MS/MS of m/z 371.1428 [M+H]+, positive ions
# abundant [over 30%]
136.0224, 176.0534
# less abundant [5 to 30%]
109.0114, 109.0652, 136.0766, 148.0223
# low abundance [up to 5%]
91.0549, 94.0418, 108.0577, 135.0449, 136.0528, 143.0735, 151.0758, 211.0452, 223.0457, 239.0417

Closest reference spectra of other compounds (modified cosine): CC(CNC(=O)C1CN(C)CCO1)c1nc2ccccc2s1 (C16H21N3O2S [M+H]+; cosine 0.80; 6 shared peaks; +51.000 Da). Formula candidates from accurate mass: C20H22N2O3S (+1.1 ppm), C17H23FN2O4S (-2.0 ppm), C19H27ClO3S (-3.8 ppm), C11H19N10O3P (-6.5 ppm), C10H17F3N8O4 (+8.2 ppm); 103 CHNOPSFCl formulas within 10 ppm. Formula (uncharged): C20H22N2O3S. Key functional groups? amide, methoxy, benzene ring, thiazole. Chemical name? N-[2-(1,3-benzothiazol-2-yl)propan-2-yl]-2-methoxy-2-(3-methoxyphenyl)acetamide. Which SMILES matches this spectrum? COc1cccc(C(OC)C(=O)NC(C)(C)c2nc3ccccc3s2)c1. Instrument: Bruker timsTOF Pro 2. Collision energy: 60 eV. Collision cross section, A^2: 189.2.
